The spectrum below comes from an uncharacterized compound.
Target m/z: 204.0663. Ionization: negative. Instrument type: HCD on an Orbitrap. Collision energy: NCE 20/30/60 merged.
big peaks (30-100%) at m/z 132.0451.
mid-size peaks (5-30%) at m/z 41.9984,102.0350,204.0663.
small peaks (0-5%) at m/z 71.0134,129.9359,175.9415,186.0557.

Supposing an [M-H]- ion, M works out to 204.0663 + 1.0073 = 205.0736 Da.
Candidate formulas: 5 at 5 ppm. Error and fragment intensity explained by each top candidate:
C11H11NO3 -1.5 ppm, 99%
C6H12ClN5O +2.6 ppm, 92%
C5H12N5O2P +3.5 ppm, 98%
Coverage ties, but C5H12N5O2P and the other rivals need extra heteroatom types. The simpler C11H11NO3 is right (-1.5 ppm; RDBE 7).
Peak-by-peak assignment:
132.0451 C8H6NO-, loss of C3H4O2
102.0350 C7H4N-, loss of C4H6O3
41.9984 CNO-, loss of C10H10O2; cyanate
Bond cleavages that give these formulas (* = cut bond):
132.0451 *N1Cc2ccccc2C1=O
What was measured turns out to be O=C(O)CCN1Cc2ccccc2C1=O, i.e. C11H11NO3.
